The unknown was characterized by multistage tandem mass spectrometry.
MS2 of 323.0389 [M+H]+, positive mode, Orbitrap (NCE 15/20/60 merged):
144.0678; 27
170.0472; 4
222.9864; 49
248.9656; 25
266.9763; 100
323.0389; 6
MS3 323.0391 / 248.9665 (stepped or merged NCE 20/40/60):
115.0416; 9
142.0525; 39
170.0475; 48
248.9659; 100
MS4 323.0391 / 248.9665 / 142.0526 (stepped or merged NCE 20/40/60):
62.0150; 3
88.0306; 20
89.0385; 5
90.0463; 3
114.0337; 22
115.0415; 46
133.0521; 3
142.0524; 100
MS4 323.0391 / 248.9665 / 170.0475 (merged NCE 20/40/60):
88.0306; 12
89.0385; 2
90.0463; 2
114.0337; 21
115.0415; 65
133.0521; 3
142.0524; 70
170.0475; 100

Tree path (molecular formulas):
C14H16BrN2O2+, minus C4H10O gives C10H6BrN2O+, minus CBrO gives C9H6N2+
C14H16BrN2O2+, minus C4H10O gives C10H6BrN2O+, minus Br gives C10H6N2O+
Question: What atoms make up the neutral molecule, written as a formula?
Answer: C14H15BrN2O2
Question: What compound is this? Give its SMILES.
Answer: CC(C)(C)OC(=O)Nc1cnc2ccc(Br)cc2c1
